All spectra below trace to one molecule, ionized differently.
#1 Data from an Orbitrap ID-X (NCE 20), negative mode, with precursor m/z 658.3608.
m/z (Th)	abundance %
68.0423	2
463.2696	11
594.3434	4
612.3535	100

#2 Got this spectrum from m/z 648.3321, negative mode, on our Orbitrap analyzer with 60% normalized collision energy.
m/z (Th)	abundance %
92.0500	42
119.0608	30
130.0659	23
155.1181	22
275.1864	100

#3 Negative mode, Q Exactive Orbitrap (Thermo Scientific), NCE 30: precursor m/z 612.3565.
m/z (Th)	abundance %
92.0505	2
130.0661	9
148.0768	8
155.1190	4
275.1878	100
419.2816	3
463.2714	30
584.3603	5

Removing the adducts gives 613.3626 from 658.3608 as [M+HCOO]-, 613.3627 from 648.3321 as [M+Cl]-, 613.3638 from 612.3565 as [M-H]-.
FORMULA: C36H47N5O4
FRAGMENTS: from the [M+HCOO]- precursor, 612.3535 C36H46N5O4-; 594.3434 C36H44N5O3-; 463.2696 C27H35N4O3-
CLASS: Carboxylic acids and derivatives / Amino acids, peptides, and analogues
SMILES: CC(C)(C)NC(=O)C1CN(Cc2cccnc2)CCN1CC(O)CC(Cc1ccccc1)C(=O)NC1c2ccccc2CC1O
NAME: indinavir
